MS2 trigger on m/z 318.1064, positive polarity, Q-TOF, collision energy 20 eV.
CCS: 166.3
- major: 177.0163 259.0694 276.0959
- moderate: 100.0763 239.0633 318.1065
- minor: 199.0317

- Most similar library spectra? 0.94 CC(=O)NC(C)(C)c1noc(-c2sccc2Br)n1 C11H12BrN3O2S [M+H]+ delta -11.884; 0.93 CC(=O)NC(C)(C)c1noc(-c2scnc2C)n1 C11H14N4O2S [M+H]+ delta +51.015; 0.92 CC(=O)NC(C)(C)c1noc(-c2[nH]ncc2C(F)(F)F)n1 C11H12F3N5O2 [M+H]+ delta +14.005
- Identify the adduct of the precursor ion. [M+H]+
- Monoisotopic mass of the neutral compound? 317.0987
- Candidate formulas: C13H14F3N3O3 (+1.3 ppm), C10H19Cl2F2N5 (+1.8 ppm), C10H24ClN3O2S2 (-2.3 ppm), C18H20ClNS (-4.3 ppm); 52 CHNOPSFCl formulas within 10 ppm
- Elemental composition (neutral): C13H14F3N3O3
- Main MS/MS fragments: 276.0959 C11H13F3N3O2+, 259.0694 C11H10F3N2O2+, 199.0317 C8H5F2N2O2+, 100.0763 C5H10NO+
- double_bond_equivalents: 7
- What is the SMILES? CC(=O)NC(C)(C)c1noc(-c2cc(C)oc2C(F)(F)F)n1
